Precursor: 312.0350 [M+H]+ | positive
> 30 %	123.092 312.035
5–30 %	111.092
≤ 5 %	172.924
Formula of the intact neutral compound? C12H14BrN3O2
Interpreted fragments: 123.092 C7H11N2+, 111.092 C6H11N2+
Moieties: amide, furan, pyrazole, aryl bromide
Which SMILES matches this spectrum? Cc1nn(C)c(C)c1CNC(=O)c1ccc(Br)o1
Name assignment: 5-bromo-N-[(1,3,5-trimethyl-1H-pyrazol-4-yl)methyl]furan-2-carboxamide
Instrument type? Bruker timsTOF Pro 2
CE: 20 eV
Collision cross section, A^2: 166.3
